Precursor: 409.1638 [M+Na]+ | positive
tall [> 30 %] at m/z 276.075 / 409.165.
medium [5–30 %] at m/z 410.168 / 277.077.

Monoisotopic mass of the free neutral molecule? 386.1743. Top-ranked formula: C23H22N4O2. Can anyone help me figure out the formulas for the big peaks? 276.075 C14H11N3NaO2+. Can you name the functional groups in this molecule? amide, benzene ring, pyrazole. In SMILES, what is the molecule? CC1Cc2ccccc2N1C(=O)c1cc(C(=O)N2c3ccccc3CC2C)[nH]n1. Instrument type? Bruker timsTOF Pro 2. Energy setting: 20/40/60 eV combined. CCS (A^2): 210.6.
